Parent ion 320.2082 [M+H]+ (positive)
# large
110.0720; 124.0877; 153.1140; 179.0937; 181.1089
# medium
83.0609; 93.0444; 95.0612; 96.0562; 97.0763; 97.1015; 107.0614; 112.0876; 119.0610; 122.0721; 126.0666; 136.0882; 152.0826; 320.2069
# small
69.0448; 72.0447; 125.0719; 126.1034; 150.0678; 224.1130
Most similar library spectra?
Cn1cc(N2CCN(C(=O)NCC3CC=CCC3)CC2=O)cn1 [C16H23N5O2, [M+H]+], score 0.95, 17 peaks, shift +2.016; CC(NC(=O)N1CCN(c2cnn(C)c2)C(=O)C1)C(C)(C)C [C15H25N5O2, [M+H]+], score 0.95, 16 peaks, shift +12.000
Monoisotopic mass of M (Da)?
319.2008
So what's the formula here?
C16H25N5O2
What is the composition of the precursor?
C16H26N5O2+
Which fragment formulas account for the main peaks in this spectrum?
181.1089 C8H13N4O+, 179.0937 C8H11N4O+, 153.1140 C7H13N4+, 124.0877 C6H10N3+, 110.0720 C5H8N3+
Neutral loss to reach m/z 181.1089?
C8H13NO
Total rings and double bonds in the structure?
7
Moieties:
lactam, urea, piperazine, pyrazole
Resolved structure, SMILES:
CC1CCC(NC(=O)N2CCN(c3cnn(C)c3)C(=O)C2)CC1
Instrument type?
Bruker timsTOF Pro 2
CE:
40 eV
Collision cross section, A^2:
191.2
